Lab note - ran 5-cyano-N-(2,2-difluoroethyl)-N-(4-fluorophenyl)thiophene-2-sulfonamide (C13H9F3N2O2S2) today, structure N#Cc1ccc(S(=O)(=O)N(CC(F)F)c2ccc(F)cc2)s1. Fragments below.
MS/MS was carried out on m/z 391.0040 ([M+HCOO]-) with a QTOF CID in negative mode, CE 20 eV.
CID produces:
MZ <- c(107.992, 134.039, 174.053, 244.984, 347.014, 391.004)
h <- c(1000, 152, 566, 78, 26, 148)
annotation <- c("C5H2NS-", NA, "C8H7F3N-", NA, "C13H10F3N2O2S2-", NA)
